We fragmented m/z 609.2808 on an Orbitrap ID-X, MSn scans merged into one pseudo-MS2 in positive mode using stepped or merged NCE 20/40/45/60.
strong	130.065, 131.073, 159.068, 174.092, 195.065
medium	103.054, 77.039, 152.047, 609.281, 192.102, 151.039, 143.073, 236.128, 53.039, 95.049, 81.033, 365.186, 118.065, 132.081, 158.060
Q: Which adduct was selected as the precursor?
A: [M+H]+
Q: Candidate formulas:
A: C33H40N2O9 (+0.2 ppm), C23H38F2N8O9 (+0.9 ppm), C37H40N2O4S (+4.3 ppm); 277 CHNOPSFCl formulas within 5 ppm
Q: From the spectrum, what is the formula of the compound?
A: C33H40N2O9
Q: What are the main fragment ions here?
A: 195.065 C10H11O4+, 174.092 C11H12NO+, 159.068 C10H9NO+, 152.047 C8H8O3+, 131.073 C9H9N+, 130.065 C9H8N+, 103.054 C8H7+, 77.039 C6H5+
Q: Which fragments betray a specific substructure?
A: 130.065 = indolylmethyl (quinolinium); 77.039 = phenyl
Q: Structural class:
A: Yohimbine alkaloids
Q: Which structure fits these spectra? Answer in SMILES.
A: COC(=O)C1C2CC3c4[nH]c5cc(OC)ccc5c4CCN3CC2CC(OC(=O)c2cc(OC)c(OC)c(OC)c2)C1OC
Q: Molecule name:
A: reserpine
